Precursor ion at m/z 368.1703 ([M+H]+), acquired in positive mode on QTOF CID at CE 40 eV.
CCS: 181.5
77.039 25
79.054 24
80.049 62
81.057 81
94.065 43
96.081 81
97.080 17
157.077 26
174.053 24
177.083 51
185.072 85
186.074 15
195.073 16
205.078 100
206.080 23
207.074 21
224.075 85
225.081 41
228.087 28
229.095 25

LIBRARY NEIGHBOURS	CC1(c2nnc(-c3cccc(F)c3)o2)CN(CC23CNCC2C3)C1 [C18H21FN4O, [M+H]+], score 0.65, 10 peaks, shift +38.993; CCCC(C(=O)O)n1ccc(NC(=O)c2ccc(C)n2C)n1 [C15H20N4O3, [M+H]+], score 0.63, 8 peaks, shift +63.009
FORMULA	C17H20F3N5O
DIAGNOSTIC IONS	77.039 = phenyl
SMILES	N1CCN(Cc2cn(C(C)C)nn2)C(c2ccccc2C(F)(F)F)C1=O
